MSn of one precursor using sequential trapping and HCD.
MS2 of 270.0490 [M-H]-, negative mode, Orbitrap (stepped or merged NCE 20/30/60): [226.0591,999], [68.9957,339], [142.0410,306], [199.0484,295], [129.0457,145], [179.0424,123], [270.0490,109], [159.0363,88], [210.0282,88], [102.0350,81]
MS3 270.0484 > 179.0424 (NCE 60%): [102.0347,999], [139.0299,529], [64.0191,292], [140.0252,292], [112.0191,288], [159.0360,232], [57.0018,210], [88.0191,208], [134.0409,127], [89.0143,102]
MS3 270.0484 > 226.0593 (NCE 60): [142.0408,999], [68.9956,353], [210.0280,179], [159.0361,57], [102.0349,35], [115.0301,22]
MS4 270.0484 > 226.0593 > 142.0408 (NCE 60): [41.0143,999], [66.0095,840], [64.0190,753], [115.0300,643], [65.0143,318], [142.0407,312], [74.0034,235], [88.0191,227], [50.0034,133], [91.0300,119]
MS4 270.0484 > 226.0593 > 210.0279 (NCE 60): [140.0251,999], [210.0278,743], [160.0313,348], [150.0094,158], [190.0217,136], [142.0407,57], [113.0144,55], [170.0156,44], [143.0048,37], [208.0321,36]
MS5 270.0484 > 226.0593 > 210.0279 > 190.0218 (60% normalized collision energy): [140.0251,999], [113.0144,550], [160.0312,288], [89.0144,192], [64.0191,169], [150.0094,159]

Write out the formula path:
C11H7F3N3O2- -(C2H2FNO2)-> C9H5F2N2-
C11H7F3N3O2- -(CO2)-> C10H7F3N3- -(C2H3F3)-> C8H4N3-
C11H7F3N3O2- -(CO2)-> C10H7F3N3- -(CH4)-> C9H3F3N3- -(FH)-> C9H2F2N3-
Which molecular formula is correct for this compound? C11H8F3N3O2
Candidate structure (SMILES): O=C(O)CNc1nc(C(F)(F)F)nc2ccccc12
